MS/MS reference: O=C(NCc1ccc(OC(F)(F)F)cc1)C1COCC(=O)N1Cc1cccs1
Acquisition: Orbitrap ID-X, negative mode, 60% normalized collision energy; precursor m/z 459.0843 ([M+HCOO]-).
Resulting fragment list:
- abundant, above 30% of base peak: 82.9953
- less abundant, 5-30%: 84.9899 138.0372
- low abundance, below 5%: 170.0269 112.0218 66.0342 44.9976
